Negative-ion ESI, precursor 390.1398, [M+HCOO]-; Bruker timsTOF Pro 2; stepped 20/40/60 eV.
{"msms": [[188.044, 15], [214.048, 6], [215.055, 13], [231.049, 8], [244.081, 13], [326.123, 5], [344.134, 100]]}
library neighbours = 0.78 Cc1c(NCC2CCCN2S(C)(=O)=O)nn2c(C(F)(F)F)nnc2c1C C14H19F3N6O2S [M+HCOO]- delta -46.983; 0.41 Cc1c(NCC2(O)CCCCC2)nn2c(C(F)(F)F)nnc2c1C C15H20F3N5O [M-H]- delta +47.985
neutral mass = 345.1413
formula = C14H18F3N5O2
precursor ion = C15H19F3N5O4-
smiles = Cc1c(N2CCCC(O)(CO)C2)nn2c(C(F)(F)F)nnc2c1C
name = 1-[7,8-dimethyl-3-(trifluoromethyl)-[1,2,4]triazolo[4,3-b]pyridazin-6-yl]-3-(hydroxymethyl)piperidin-3-ol
